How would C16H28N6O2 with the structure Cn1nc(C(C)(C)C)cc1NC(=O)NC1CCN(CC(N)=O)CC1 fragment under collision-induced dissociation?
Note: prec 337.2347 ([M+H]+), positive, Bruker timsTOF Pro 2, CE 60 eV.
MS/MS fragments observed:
83.024;5 "C3H3N2O+"
84.082;16 "C5H10N+"
96.043;5 "C5H6NO+"
96.056;6 "C4H6N3+"
96.082;21 "C6H10N+"
98.072;59 "C4H8N3+"
124.051;92 "C5H6N3O+"
139.087;100 "C7H11N2O+"
164.082;9 "C8H10N3O+"
165.089;5
180.115;12 "C9H14N3O+"
CCS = 192.1
